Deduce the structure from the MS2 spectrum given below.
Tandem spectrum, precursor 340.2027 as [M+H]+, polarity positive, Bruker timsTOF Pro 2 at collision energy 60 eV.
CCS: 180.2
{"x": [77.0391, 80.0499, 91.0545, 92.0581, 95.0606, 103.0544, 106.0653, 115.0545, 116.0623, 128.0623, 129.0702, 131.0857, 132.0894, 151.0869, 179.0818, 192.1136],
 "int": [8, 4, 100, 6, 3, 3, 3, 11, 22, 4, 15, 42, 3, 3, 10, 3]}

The [M+H]+ assignment implies a neutral mass of 340.2027 - 1.0073 = 339.1954 Da.
Formula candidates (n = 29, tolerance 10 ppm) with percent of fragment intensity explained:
C17H26FN3O3 -1.2 ppm, 97%
C20H25N3O2 +2.2 ppm, 97%
C18H30NO3P -2.7 ppm, 88%
C13H22FN9O +6.7 ppm, 88%
C17H29N3O2S -7.7 ppm, 97%
Equal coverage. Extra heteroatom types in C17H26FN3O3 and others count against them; C20H25N3O2 stands (+2.2 ppm, RDBE 10).
Key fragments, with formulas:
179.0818 C9H11N2O2+, loss of C11H15N
131.0857 C10H11+, loss of C10H15N3O2
129.0702 C10H9+, loss of C10H17N3O2
128.0623 C10H8+, loss of C10H18N3O2
116.0623 C9H8+, loss of C11H18N3O2
115.0545 C9H7+, loss of C11H19N3O2
91.0545 C7H7+, loss of C13H19N3O2; benzyl/tropylium
80.0499 C5H6N+, loss of C15H20N2O2
77.0391 C6H5+, loss of C14H21N3O2; phenyl
Structural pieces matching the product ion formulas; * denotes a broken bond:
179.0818 *C(=O)c1c(CC)c(CC)n[nH]c1=O
131.0857 *C1CCc2ccccc2C1
129.0702 *C1CCc2ccccc2C1
116.0623 *CCc1ccccc1C*
The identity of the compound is CCc1n[nH]c(=O)c(C(=O)N(C)C2CCc3ccccc3C2)c1CC, formula C20H25N3O2.
